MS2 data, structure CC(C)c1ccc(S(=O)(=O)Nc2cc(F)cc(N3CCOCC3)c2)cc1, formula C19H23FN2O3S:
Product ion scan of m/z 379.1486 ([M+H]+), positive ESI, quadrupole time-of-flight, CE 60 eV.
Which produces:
111.0491	575
112.0568	462	C6H7FN+
124.0565	441	C7H7FN+
125.0644	291
137.0534	376
138.0723	355	C8H9FN+
139.0745	406
151.0676	763	C8H8FN2+
152.0758	375
165.0832	588	C9H10FN2+
168.0830	443	C9H11FNO+
169.0905	999
Collision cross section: 197.9
